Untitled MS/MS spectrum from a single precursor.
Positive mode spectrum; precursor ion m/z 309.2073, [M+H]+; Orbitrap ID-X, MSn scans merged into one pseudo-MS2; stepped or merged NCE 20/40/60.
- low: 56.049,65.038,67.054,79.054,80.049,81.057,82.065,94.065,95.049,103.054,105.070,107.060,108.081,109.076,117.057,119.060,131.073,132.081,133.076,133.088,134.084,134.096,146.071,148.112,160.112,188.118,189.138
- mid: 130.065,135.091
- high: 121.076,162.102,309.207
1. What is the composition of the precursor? C19H25N4+
2. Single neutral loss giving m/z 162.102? C10H13N
3. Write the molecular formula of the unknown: C19H24N4
4. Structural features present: aniline nitrogen, benzene ring, piperazine, pyrimidine
5. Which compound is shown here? 1-{5H,6H,7H-cyclopenta[d]pyrimidin-4-yl}-4-(2,3-dimethylphenyl)piperazine
6. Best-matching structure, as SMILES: Cc1cccc(N2CCN(c3ncnc4c3CCC4)CC2)c1C
